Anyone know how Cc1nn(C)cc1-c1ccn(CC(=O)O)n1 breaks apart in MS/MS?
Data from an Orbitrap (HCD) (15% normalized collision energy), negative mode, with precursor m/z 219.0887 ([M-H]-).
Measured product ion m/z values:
strong (>30%): 219.0879 175.0981 173.0825 132.0561
medium (5-30%): 161.0826 160.0747 134.0718 120.0562
weak (<5%): 119.0483 217.0724
